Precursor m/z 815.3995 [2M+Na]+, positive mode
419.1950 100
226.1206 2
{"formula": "C23H28N2O4", "precursor_ion": "C46H56N4NaO8+", "fragments": "419.1950 C23H28N2NaO4+", "name": "rac-(2R,3aR,7aR)-N-[2-(4-methoxyphenoxy)ethyl]-2-phenyl-octahydrofuro[3,2-b]pyridine-4-carboxamide", "smiles": "COc1ccc(OCCNC(=O)N2CCCC3OC(c4ccccc4)CC32)cc1", "instrument": "Bruker timsTOF Pro 2", "collision_energy": "40 eV", "ccs": "282.6"}
